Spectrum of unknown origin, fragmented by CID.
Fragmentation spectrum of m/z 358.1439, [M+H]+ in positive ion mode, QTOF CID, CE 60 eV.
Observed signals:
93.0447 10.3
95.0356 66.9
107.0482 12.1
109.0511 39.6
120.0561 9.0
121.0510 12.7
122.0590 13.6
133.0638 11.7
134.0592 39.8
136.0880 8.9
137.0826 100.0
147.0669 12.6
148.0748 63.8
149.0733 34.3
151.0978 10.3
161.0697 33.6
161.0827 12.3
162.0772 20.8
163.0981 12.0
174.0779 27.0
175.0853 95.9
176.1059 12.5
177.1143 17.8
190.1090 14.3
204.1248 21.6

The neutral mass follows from [M+H]+ as 358.1439 - 1.0073 = 357.1366 Da.
Taking C18H20ClN5O from the 71 candidates at 10 ppm (+2.8 ppm error, RDBE 11).
Working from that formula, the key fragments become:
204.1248 C10H14N5+, loss of C8H7ClO
190.1090 C9H12N5+, loss of C9H9ClO
174.0779 C8H8N5+, loss of C10H13ClO
162.0772 C7H8N5+, loss of C11H13ClO
148.0748 C9H10NO+, loss of C9H11ClN4
134.0592 C8H8NO+, loss of C10H13ClN4
121.0510 C5H5N4+, loss of C13H16ClNO
Product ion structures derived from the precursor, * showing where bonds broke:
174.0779 *N(*)c1cc(CCC)nc2ncnn12
121.0510 *c1cc(*)n2ncnc2n1
Assigned: 2-(3-chlorophenyl)-4-{5-propyl-[1,2,4]triazolo[1,5-a]pyrimidin-7-yl}morpholine / C18H20ClN5O / CCCc1cc(N2CCOC(c3cccc(Cl)c3)C2)n2ncnc2n1
